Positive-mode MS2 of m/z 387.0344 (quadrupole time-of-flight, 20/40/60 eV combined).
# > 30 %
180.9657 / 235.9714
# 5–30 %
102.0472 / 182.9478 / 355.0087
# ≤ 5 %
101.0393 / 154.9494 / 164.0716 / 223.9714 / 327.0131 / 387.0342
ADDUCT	[M+H]+
FORMULA	C18H15BrN2O3
SMILES	COC(=O)c1cccc(NCc2ncc(-c3ccccc3Br)o2)c1
